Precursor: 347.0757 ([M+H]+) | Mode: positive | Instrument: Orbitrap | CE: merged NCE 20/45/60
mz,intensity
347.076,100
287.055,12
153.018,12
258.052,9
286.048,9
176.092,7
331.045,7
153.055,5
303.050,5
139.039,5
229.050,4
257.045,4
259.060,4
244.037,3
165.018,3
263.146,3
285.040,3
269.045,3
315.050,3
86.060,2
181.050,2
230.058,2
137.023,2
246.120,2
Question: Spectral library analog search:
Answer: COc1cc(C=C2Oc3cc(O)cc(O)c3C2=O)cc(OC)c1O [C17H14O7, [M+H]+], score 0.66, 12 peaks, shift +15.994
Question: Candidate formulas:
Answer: C17H14O8 (-1.3 ppm), C8H16F2N6O3S2 (-2.6 ppm), C14H20ClN2O2PS (+3.6 ppm), C11H20Cl2N2O6 (-4.1 ppm), C10H11F5N4O4 (-4.7 ppm); 61 CHNOPSFCl formulas within 5 ppm
Question: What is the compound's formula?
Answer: C17H14O8
Question: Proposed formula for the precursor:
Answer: C17H15O8+
Question: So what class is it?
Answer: Phenylpropanoids and polyketides / Flavonoids
Question: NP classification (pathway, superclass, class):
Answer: Shikimates and Phenylpropanoids; Flavonoids; Flavonols
Question: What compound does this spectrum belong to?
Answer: Syringetin
Question: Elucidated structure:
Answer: COc1cc(-c2oc3cc(O)cc(O)c3c(=O)c2O)cc(OC)c1O
Question: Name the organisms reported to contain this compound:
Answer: Pinus halepensis, Pinus brutia
